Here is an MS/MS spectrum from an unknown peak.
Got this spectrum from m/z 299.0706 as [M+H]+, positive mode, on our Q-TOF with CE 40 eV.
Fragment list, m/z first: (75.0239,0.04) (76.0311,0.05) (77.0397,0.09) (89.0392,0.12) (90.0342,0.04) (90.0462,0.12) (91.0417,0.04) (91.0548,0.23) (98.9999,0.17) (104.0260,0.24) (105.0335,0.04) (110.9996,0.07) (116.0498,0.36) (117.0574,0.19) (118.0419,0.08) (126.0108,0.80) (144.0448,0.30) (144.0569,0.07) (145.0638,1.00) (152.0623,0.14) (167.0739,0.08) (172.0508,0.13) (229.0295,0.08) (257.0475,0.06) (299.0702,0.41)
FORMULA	C15H11ClN4O
SMILES	O=C(Nc1ccc(Cl)cc1)c1ccc(-n2ccnn2)cc1
